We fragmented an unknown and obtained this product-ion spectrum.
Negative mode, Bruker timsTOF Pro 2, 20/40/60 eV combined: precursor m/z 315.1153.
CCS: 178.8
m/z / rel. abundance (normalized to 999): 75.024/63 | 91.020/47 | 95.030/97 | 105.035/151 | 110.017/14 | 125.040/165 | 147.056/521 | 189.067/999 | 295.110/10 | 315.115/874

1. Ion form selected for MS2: [M-H]-
2. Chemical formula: C17H17FN2O3
3. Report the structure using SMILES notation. COc1cccc(C(=O)Nc2cccc(NC(C)=O)c2C)c1F
4. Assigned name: N-(3-acetamido-2-methylphenyl)-2-fluoro-3-methoxybenzamide
